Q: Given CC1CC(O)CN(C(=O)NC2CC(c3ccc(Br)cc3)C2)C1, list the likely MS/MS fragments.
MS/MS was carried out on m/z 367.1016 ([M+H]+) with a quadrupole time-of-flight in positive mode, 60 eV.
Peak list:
MAJOR [> 30 %]: 130.0780 [C10H10+]	129.0706 [C10H9+]	115.0548 [C9H7+]	98.0971 [C6H12N+]	81.0701 [C6H9+]. MODERATE [5–30 %]: 128.0619 [C10H8+]	79.0545 [C6H7+]	70.0648 [C4H8N+].
